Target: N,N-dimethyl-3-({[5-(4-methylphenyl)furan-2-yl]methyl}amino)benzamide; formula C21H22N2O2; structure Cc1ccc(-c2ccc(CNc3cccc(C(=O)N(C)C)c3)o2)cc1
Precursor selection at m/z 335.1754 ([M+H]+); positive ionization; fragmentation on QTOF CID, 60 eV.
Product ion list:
m/z | интенсивность | отнесение
----- | ----- | -----
79.019 | 3 | C5H3O+
91.055 | 10 | C7H7+
106.066 | 3 | C7H8N+
115.055 | 6 | C9H7+
119.050 | 12 | C8H7O+
127.055 | 18 | C10H7+
128.063 | 100 | C10H8+
141.071 | 6 | C11H9+
142.078 | 4 | C11H10+
143.087 | 7 | C11H11+
169.066 | 3 | C12H9O+
171.081 | 43 | C12H11O+
